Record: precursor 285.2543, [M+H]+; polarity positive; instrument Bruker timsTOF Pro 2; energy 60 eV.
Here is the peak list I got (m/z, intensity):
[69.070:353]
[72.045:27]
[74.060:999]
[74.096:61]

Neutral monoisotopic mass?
284.2464
Which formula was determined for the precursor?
C16H33N2O2+
Q: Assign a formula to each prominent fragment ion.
74.096 C4H12N+, 74.060 C3H8NO+, 69.070 C5H9+
Give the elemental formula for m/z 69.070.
C5H9+
The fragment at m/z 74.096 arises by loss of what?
C12H21NO2
Neutral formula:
C16H32N2O2
Count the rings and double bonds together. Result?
2
Does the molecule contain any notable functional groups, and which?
amide, alcohol, tertiary amine
Name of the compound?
2-[(1-cyclohexylethyl)(2-hydroxyethyl)amino]-N-(2-methylpropyl)acetamide
Resolved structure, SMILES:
CC(C)CNC(=O)CN(CCO)C(C)C1CCCCC1
